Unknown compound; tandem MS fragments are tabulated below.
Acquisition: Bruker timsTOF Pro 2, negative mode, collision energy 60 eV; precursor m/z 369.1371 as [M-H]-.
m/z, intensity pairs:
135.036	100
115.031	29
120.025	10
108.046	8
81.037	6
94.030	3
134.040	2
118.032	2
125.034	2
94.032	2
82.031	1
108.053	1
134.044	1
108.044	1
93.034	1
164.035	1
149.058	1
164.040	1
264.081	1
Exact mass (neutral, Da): 370.1441. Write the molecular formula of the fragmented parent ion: C19H18FN4O3-. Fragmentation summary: 135.036 C7H4FN2-, 120.025 C7H3FN-. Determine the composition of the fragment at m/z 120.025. C7H3FN-. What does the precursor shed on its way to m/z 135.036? C12H14N2O3. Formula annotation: C19H19FN4O3. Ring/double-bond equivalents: 12. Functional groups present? amide, aniline nitrogen, nitrile, benzene ring, piperazine, furan, aryl fluoride. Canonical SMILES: Cc1occc1C(=O)NCC(=O)N1CCN(c2cccc(F)c2C#N)CC1.
